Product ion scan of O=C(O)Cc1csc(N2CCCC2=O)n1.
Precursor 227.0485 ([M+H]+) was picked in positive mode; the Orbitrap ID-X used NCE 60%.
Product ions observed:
m/z 44.9792 | intensity 0.144 / m/z 69.0331 | intensity 0.209 | ion C4H5O+ / m/z 70.9946 | intensity 0.478 / m/z 83.0600 | intensity 0.057 / m/z 84.0678 | intensity 0.065 / m/z 108.0678 | intensity 0.237 / m/z 109.0756 | intensity 0.245 / m/z 119.0600 | intensity 0.172 / m/z 120.0678 | intensity 0.493 / m/z 121.0757 | intensity 0.184 / m/z 126.0368 | intensity 0.069 / m/z 136.0212 | intensity 0.106 | ion C7H6NS+ / m/z 137.0705 | intensity 0.321 / m/z 148.0628 | intensity 0.092 / m/z 153.0476 | intensity 1.000 | ion C7H9N2S+ / m/z 181.0426 | intensity 0.603 | ion C8H9N2OS+
